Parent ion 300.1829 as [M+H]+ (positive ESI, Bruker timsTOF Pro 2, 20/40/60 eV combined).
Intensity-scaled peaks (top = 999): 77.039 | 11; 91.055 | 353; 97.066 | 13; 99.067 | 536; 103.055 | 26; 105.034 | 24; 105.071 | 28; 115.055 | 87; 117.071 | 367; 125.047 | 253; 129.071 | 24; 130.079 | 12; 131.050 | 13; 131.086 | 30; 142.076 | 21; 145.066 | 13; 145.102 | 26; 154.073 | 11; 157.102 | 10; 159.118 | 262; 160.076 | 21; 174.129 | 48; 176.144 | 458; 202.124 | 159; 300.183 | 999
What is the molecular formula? C16H21N5O
In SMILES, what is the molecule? Cn1ncnc1NC(=O)N1CC(C)(C)CC1c1ccccc1
